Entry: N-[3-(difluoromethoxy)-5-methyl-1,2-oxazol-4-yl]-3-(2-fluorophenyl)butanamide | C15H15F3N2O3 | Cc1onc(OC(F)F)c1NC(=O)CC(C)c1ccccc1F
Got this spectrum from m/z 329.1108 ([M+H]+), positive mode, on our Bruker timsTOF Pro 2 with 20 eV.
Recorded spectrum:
M/Z, relative abundance (%), Ion
103.0549, 2, 
109.0452, 3, C7H6F+
123.0611, 100, 
125.0348, 9, C5H5N2O2+
137.0766, 5, C9H10F+
139.0508, 5, 
145.0409, 4, C5H6FN2O2+
165.0713, 5, C10H10FO+
213.0677, 2, C9H10FN2O3+
309.1053, 65, C15H15F2N2O3+
329.1110, 11, C15H16F3N2O3+
Ion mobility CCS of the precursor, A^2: 167.1
